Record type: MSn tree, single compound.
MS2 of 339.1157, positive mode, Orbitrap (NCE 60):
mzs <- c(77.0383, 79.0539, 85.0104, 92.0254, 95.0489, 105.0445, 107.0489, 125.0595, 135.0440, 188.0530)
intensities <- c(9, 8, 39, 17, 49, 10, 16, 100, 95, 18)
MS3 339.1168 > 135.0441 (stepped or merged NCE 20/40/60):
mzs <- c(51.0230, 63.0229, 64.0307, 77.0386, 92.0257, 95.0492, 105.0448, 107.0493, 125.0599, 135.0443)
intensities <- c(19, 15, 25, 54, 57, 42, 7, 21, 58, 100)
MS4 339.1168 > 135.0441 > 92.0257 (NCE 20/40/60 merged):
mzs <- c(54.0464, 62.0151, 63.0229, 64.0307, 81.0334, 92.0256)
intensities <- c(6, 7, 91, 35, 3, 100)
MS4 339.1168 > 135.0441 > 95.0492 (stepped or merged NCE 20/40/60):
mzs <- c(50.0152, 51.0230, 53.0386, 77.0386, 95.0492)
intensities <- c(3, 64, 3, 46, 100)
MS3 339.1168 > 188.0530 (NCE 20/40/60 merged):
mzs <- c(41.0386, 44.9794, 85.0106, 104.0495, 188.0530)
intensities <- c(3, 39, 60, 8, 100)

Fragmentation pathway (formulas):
C19H19N2O2S+ -(C11H12N2S)-> C8H7O2+ -(C2H3O)-> C6H4O+
C19H19N2O2S+ -(C11H12N2S)-> C8H7O2+ -(C2O)-> C6H7O+
C19H19N2O2S+ -(C8H9NO2)-> C11H10NS+
1. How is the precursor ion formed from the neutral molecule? [M+H]+
2. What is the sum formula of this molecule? C19H18N2O2S
3. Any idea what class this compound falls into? Benzene and substituted derivatives
4. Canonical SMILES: COc1cccc(C(=O)NCCc2csc(-c3ccccc3)n2)c1
